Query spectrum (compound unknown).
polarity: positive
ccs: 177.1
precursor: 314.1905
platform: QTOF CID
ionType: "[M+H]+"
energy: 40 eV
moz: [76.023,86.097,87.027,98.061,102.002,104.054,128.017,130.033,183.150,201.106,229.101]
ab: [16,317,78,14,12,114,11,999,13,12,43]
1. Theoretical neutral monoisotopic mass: 313.1824
2. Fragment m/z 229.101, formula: C10H17N2O2S+
3. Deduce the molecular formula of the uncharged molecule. C15H27N3O2S
4. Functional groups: amide; tertiary amine; thioether; piperidine
5. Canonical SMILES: CC(C)(CNC(=O)C(=O)N1CCSCC1)N1CCCCC1
